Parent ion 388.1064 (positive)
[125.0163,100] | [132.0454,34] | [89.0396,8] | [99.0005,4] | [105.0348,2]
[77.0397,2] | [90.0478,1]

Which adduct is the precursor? [M+H]+
Which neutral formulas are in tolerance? C19H18ClN3O4 (+1.4 ppm), C13H10F5N9 (+3.1 ppm), C16H20Cl2FN5O (-9.7 ppm); 149 CHNOPSFCl formulas within 10 ppm
Elemental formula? C19H18ClN3O4
Q: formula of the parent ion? C19H19ClN3O4+
Fragment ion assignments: 132.0454 C8H6NO+; 125.0163 C7H6Cl+; 89.0396 C7H5+
What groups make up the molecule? amide, alcohol, benzene ring, pyrimidine, aryl chloride
What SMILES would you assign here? O=C(Cn1c(=O)[nH]c(=O)c2ccccc21)N(CCO)Cc1ccc(Cl)cc1
Identified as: N-[(4-chlorophenyl)methyl]-2-(2,4-dioxo-1,2,3,4-tetrahydroquinazolin-1-yl)-N-(2-hydroxyethyl)acetamide
Instrument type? Bruker timsTOF Pro 2
Which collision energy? 60 eV
CCS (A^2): 189.6
